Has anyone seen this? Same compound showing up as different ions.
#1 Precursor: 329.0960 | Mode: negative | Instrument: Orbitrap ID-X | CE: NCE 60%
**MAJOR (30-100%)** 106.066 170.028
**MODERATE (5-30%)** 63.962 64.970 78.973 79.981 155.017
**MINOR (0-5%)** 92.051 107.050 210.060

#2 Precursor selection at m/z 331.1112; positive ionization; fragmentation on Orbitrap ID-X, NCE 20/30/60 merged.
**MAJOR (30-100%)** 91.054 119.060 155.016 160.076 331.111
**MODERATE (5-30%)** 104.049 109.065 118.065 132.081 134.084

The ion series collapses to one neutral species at 330.1033 from 329.0960 as [M-H]-, 330.1039 from 331.1112 as [M+H]+.
{"formula": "C17H18N2O3S", "fragments": "from the [M+H]+ precursor, 160.076 C10H10NO+, 155.016 C7H7O2S+, 132.081 C9H10N+, 104.049 C7H6N+, 91.054 C7H7+", "smiles": "Cc1ccc(S(=O)(=O)NC2CC(=O)N(c3ccccc3)C2)cc1"}
